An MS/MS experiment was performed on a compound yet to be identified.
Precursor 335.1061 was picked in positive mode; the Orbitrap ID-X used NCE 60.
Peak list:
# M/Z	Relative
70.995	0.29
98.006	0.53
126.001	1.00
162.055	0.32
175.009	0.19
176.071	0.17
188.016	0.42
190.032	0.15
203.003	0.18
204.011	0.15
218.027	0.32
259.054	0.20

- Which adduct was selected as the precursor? [M+H]+
- From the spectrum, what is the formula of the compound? C16H18N2O4S
- Substructures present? amide; methoxy; benzene ring; thiazole
- Suggested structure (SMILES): COCc1ncsc1C(=O)N1CC(C)Oc2ccc(OC)cc21
